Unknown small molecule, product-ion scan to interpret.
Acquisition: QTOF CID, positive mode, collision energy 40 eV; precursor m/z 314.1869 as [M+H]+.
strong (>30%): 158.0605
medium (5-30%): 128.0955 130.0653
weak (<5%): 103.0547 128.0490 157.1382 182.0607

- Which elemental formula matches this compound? C18H23N3O2
- Top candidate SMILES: c1(=O)[nH]c2ccccc2cc1CN1CCC(N2CCOCC2)C1
